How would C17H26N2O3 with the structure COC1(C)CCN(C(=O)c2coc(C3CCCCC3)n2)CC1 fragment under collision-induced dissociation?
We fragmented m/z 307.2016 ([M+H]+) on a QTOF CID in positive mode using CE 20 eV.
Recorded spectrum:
81.0701 4
178.0871 14
195.1132 47
207.1133 76
275.1758 100
307.2027 23
Ion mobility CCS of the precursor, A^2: 179.0
